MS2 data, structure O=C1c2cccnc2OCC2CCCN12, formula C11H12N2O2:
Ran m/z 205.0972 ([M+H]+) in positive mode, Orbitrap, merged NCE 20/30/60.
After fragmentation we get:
strong (>30%): 84.0805 [C5H10N+] 112.0392 [C5H6NO2+] 205.0974 [C11H13N2O2+]
medium (5-30%): 56.0494 [C3H6N+] 122.0235 [C6H4NO2+]
weak (<5%): 42.0338 [C2H4N+] 67.0177 [C4H3O+] 84.0443 [C4H6NO+] 94.0286 [C5H4NO+]
